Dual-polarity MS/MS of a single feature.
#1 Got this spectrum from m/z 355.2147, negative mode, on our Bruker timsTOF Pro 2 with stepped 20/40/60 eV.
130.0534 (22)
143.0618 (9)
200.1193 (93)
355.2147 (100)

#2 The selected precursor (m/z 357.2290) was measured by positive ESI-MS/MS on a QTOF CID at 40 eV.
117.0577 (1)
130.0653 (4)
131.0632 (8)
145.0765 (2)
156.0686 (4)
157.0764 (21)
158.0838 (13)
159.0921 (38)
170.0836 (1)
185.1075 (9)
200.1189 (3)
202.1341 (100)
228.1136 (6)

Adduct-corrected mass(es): 356.2220 from 355.2147 as [M-H]-, 356.2217 from 357.2290 as [M+H]+.
What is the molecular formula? C20H28N4O2. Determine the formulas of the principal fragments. from the [M+H]+ precursor, 202.1341 C12H16N3+; 185.1075 C12H13N2+; 159.0921 C10H11N2+; 158.0838 C10H10N2+; 157.0764 C10H9N2+. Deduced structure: O=C(NCCC1CCCOC1)N1CCN(c2cccc3[nH]ccc23)CC1.
